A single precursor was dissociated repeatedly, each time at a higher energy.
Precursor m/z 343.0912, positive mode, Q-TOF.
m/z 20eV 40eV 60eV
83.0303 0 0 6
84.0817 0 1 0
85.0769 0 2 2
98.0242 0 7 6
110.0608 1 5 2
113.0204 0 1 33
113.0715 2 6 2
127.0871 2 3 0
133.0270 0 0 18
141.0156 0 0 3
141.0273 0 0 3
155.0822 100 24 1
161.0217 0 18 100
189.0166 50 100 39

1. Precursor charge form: [M+H]+
2. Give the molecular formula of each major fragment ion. 189.0166 C8H4F3O2+, 161.0217 C7H4F3O+, 133.0270 C6H4F3+
3. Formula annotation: C15H13F3N2O4
4. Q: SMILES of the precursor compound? O=C1CC(N(C(=O)c2ccc(C(F)(F)F)cc2O)C2CC2)C(=O)N1
